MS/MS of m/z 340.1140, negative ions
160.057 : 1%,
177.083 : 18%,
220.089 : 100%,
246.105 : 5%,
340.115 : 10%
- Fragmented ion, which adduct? [M-H]-
- Which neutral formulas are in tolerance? C9H19F4N3O6 (+0.8 ppm), C15H20FN3O3S (+1.0 ppm), C18H16F5N (+2.9 ppm), C14H19N3O7 (-3.0 ppm); 63 CHNOPSFCl formulas within 10 ppm
- Composition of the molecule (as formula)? C15H20FN3O3S
- Parent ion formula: C15H19FN3O3S-
- Calculate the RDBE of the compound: 7
- Predicted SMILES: CC(CS(C)(=O)=O)NC(=O)NCCc1c[nH]c2ccc(F)cc12
- Exam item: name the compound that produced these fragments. 1-[2-(5-fluoro-1H-indol-3-yl)ethyl]-3-(1-methanesulfonylpropan-2-yl)urea
- Instrument: Bruker timsTOF Pro 2
- CE: 20 eV
- CCS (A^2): 187.1
